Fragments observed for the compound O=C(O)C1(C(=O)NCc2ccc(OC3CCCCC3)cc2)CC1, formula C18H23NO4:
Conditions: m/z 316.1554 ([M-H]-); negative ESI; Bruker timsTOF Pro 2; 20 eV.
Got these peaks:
316.1562 100; 189.0797 91; 272.1666 28; 120.0460 25; 188.0722 4
Collision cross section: 193.9
